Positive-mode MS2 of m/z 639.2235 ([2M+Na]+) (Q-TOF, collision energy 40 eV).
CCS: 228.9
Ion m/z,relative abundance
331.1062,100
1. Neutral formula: C15H17FN2O4
